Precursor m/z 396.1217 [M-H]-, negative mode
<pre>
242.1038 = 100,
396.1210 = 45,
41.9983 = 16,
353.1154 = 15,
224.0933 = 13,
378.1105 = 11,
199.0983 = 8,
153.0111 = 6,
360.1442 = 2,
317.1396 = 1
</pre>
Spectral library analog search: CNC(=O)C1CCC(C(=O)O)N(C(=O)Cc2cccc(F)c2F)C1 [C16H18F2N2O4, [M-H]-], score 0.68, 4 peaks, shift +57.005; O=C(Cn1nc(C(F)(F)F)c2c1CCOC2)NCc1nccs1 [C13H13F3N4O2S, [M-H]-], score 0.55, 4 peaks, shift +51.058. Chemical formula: C20H20ClN5O2. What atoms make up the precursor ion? C20H19ClN5O2-. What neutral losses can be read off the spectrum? CHNO (isocyanic acid) to 353.1154. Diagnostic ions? 41.9983 = cyanate. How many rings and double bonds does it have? 13. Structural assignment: NC(=O)c1cnc(NCCc2ccc(O)c(Cl)c2)nc1NCc1ccccc1. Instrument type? Orbitrap ID-X. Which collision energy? 30% (normalized).
